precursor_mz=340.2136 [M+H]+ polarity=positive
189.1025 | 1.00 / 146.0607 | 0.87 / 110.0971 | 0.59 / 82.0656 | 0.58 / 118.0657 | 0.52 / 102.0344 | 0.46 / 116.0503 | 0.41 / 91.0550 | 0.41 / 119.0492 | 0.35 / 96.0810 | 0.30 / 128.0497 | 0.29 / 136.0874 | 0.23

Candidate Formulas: C19H25N5O (+1.2 ppm), C15H30FNO6 (+1.8 ppm), C16H29N5OS (-8.7 ppm), C11H26FN7O4 (+9.7 ppm); 23 CHNOPSFCl formulas within 10 ppm
Formula: C19H25N5O
Precursor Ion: C19H26N5O+
Smiles: Cc1nc(C)n(CC2CCCN(CCOc3ccc(C#N)cc3)C2)n1
Instrument: Bruker timsTOF Pro 2
Collision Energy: 60 eV
Ccs: 173.5
